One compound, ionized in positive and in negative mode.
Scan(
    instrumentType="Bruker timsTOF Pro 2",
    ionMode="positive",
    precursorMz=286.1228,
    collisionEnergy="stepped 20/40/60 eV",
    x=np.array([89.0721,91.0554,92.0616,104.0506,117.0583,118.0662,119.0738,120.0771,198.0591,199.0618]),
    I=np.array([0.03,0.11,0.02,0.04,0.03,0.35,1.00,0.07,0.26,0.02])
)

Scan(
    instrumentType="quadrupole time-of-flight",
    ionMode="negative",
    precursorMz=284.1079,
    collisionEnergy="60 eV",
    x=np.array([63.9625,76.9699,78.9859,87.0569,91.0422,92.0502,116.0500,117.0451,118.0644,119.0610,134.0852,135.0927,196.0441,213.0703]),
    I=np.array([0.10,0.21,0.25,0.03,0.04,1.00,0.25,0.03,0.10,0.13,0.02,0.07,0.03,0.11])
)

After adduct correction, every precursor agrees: 285.1155 from 286.1228 as [M+H]+; 285.1152 from 284.1079 as [M-H]-.
Give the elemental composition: C12H19N3O3S
Key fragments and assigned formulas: from the [M-H]- precursor, 213.0703 C9H13N2O2S-; 116.0500 C8H6N-; 92.0502 C6H6N-; 78.9859 CH3O2S-; 76.9699 CHO2S-
Tentative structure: C(C)NC(=O)NC(C)c1ccccc1NS(C)(=O)=O
